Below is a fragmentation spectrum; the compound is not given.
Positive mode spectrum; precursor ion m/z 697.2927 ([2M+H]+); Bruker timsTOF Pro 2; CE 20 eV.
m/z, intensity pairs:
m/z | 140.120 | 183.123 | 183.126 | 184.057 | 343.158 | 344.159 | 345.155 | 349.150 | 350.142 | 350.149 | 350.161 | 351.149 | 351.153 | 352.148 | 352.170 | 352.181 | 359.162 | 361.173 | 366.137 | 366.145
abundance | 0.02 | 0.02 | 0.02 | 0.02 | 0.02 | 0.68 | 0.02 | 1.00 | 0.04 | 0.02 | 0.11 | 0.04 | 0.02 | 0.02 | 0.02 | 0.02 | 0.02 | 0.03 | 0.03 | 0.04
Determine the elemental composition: C17H21FN4OS. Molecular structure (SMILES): Cc1[nH]ncc1CCCNC(=O)NC1CCSc2c(F)cccc21.
